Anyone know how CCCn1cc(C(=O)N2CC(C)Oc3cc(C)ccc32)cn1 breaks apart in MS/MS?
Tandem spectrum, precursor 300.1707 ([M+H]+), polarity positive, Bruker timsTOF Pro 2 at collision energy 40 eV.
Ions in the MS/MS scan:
Mass I
258.125 3
164.108 5
162.092 10
137.072 81
134.061 7
95.025 100
